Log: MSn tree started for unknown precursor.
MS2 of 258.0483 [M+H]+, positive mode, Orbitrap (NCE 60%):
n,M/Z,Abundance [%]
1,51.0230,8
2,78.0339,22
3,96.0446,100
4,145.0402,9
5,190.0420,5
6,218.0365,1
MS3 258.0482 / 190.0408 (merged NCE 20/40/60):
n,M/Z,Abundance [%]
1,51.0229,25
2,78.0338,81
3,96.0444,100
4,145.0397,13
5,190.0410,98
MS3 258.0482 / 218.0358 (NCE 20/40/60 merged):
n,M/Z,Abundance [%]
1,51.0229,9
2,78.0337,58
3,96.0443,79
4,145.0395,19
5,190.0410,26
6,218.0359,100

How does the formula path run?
C10H7F3N3O2+, minus CH2F2O gives C9H5FN3O+
C10H7F3N3O2+, minus F2H2 gives C10H5FN3O2+
Molecular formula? C10H6F3N3O2
Structure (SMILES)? O=C(O)c1cnn(-c2ccccn2)c1C(F)(F)F
